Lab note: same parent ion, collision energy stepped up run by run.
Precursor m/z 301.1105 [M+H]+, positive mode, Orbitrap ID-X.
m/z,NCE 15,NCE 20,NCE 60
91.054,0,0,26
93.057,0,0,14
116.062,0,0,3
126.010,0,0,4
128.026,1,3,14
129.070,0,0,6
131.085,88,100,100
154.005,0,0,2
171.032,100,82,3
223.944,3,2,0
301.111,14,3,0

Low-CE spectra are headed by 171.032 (C7H8ClN2O+); high-CE spectra are headed by 131.085 (C10H11+).
Major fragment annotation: 171.032 C7H8ClN2O+; 131.085 C10H11+; 128.026 C6H7ClN+; 93.057 C6H7N+; 91.054 C7H7+. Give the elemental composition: C17H17ClN2O. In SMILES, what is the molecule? O=C(Nc1ccc(Cl)cc1)NC1CCCc2ccccc21.
